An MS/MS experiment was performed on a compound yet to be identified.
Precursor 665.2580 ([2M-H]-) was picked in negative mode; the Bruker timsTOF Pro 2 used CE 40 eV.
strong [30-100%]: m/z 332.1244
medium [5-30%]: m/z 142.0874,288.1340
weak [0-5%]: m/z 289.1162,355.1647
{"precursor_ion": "C32H37N6O10-", "fragments": "332.1244 C16H18N3O5-; 288.1340 C15H18N3O3-; 142.0874 C7H12NO2-", "formula": "C16H19N3O5", "smiles": "N1(C(=O)CCc2nc(-c3ccoc3)no2)CC(C)CC(C(=O)O)C1"}
